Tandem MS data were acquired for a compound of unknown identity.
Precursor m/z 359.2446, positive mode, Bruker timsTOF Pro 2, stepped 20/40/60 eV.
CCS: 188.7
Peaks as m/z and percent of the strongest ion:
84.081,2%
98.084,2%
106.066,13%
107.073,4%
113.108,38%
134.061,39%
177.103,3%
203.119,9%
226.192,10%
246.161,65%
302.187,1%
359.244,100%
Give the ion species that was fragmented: [M+H]+
Empirical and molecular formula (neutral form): C20H30N4O2
Enter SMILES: C(C)(C(=O)NC1CCCC1)N1CCN(C(=O)Cc2ccc(C)nc2)CC1
